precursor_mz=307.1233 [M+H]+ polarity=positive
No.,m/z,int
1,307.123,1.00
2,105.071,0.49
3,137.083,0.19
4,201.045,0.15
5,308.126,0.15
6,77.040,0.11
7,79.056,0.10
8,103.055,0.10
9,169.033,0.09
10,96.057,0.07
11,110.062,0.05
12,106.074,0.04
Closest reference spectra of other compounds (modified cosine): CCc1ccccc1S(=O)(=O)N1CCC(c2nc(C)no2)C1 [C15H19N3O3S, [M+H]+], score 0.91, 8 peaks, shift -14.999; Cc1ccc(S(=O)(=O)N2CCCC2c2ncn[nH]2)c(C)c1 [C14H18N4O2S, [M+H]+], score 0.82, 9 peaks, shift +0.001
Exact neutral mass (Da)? 306.1150
Candidate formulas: C19H15FN2O (-2.7 ppm), C14H18N4O2S (+3.2 ppm), C15H19N2O3P (+8.8 ppm); 43 CHNOPSFCl formulas within 10 ppm
Empirical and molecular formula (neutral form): C14H18N4O2S
Structure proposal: Cc1ccc(S(=O)(=O)N2CCC(c3nnc[nH]3)C2)c(C)c1
Which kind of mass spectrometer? Bruker timsTOF Pro 2
Collision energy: 20/40/60 eV combined
Collision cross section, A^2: 170.7
